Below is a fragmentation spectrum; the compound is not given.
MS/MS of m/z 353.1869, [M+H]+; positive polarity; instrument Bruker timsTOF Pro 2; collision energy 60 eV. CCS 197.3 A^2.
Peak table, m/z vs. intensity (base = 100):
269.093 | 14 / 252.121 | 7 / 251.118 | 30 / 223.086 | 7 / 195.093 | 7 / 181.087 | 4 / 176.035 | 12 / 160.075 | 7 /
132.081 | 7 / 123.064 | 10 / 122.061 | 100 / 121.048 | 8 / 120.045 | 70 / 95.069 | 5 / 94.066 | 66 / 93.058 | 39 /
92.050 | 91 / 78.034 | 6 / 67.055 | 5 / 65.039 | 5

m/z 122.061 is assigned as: C7H8NO+. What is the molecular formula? C21H24N2O3. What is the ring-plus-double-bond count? 11. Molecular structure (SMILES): Cc1ccc(C(=O)N2CCCc3cc(C(=O)OC(C)(C)C)ccc32)cn1.
